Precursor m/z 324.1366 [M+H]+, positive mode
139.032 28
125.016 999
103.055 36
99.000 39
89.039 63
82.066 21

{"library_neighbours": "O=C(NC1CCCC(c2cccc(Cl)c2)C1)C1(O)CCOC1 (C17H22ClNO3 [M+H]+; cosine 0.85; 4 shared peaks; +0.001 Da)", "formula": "C17H22ClNO3", "fragments": "125.016 C7H6Cl+, 89.039 C7H5+", "rdbe": "7", "smiles": "CC(C)(Cc1cccc(Cl)c1)C(=O)N1CCC(C(=O)O)CC1", "name": "1-[3-(3-chlorophenyl)-2,2-dimethylpropanoyl]piperidine-4-carboxylic acid", "instrument": "Bruker timsTOF Pro 2", "collision_energy": "60 eV", "ccs": "172.8"}
